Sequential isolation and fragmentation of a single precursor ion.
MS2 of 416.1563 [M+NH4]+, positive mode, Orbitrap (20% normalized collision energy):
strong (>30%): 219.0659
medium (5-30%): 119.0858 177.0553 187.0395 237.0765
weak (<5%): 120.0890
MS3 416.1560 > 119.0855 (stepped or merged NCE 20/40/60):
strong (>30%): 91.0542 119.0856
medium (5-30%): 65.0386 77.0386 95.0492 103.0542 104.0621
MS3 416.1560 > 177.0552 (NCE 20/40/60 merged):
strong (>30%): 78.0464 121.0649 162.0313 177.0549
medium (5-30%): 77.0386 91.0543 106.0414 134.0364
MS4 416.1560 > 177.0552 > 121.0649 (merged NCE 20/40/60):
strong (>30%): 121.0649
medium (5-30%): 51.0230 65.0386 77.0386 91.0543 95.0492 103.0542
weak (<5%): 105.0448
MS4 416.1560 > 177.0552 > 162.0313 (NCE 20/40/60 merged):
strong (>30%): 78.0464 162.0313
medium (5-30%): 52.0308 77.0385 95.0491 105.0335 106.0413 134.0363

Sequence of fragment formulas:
C18H26NO10+ -(C9H15NO10)-> C9H11+
C18H26NO10+ -(C8H17NO7)-> C10H9O3+ -(C2O2)-> C8H9O+
C18H26NO10+ -(C8H17NO7)-> C10H9O3+ -(CH3)-> C9H6O3+
Question: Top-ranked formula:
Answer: C18H22O10
Question: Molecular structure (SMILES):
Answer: COc1c(OC2OC(CO)C(O)C(O)C2O)c(CCC(=O)O)cc2ccoc12
Question: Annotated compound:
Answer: Cnidioside B
